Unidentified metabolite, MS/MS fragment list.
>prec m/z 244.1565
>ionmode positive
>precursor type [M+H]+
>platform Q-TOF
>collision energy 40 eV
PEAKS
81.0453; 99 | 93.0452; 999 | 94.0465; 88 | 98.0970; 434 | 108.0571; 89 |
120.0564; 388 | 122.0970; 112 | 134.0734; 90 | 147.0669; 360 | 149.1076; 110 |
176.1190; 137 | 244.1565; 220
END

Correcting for [M+H]+, the parent compound comes out at 244.1565 - 1.0073 = 243.1492 Da.
Mass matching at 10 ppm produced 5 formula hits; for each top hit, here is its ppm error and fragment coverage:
C10H18FN5O -1.3 ppm, 67%
C13H17N5 +3.4 ppm, 91%
C12H22ClN3 -4.1 ppm, 28%
C7H19F2N5O2 -6.0 ppm, 14%
C12H21NO4 +8.9 ppm, 22%
Looks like C13H17N5 is the answer: fragments fit, +3.4 ppm, RDBE 8.
Key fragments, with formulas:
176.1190 C10H14N3+, loss of C3H4N2
147.0669 C7H7N4+, loss of C6H11N
120.0564 C6H6N3+, loss of C7H12N2
98.0970 C6H12N+, loss of C7H6N4
81.0453 C4H5N2+, loss of C9H13N3
Fragment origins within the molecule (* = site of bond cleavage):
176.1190 *c1cncc(N2CCCC(C)C2)n1
147.0669 *c1cncc(-n2cccn2)n1
98.0970 *N1CCCC(C)C1
81.0453 *c1cncc(*)n1
Note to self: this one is CC1CCCN(c2cncc(-n3cccn3)n2)C1, C13H17N5.
